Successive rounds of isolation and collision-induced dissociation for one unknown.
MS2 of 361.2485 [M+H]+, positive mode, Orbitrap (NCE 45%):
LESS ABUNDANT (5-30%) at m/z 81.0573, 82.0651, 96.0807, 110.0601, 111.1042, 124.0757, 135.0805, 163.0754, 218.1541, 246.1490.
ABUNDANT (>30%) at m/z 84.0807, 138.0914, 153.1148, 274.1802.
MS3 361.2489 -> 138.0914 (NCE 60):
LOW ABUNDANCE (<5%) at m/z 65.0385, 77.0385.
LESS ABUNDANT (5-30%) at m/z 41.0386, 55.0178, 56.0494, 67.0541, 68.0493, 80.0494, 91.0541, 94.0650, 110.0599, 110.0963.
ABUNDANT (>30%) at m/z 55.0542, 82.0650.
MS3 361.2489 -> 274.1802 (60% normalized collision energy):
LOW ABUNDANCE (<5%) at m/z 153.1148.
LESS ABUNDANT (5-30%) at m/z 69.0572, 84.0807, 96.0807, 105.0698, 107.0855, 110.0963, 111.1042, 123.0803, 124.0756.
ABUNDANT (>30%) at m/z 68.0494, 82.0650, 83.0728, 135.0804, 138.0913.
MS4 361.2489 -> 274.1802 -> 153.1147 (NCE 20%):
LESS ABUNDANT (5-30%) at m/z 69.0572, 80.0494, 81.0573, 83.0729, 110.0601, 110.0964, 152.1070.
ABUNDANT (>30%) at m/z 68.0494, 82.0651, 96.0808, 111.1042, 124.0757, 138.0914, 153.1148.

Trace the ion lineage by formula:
C21H33N2O3+ -(C13H21NO2)-> C8H12NO+
C21H33N2O3+ -(C4H9NO)-> C17H24NO2+ -(C8H9O)-> C9H15NO+
Neutral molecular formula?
C21H32N2O3
Superclass/class:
Piperidines / N-acylpiperidines
Write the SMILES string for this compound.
Cc1cc(C)cc(OCC(=O)N2CCCCC2CCN2CCOCC2)c1
